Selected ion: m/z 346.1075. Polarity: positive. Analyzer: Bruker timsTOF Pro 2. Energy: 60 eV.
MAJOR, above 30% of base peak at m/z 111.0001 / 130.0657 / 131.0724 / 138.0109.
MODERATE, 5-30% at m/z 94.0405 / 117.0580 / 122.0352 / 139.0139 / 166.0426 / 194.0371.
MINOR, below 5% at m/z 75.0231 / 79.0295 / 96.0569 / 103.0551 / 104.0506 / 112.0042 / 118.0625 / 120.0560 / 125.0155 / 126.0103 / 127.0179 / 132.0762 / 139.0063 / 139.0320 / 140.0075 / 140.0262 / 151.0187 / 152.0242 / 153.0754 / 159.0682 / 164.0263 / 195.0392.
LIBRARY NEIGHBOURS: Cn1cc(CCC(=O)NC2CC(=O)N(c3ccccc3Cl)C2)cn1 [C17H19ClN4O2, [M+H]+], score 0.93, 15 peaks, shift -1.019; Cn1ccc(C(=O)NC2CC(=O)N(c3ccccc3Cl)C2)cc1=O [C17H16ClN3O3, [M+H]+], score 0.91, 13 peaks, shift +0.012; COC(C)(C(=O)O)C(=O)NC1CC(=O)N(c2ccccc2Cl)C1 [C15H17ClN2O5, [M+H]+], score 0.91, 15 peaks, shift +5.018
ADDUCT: [M+H]+
FORMULA: C16H16ClN5O2
FRAGMENTS: 194.0371 C10H9ClNO+, 166.0426 C9H9ClN+, 138.0109 C7H5ClN+, 130.0657 C9H8N+, 122.0352 C5H4N3O+, 117.0580 C8H7N+, 111.0001 C6H4Cl+, 94.0405 C4H4N3+
DIAGNOSTIC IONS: 125.0155 = chlorobenzyl
SMILES: CNC(=O)c1ccc(NC2CC(=O)N(c3ccccc3Cl)C2)nn1
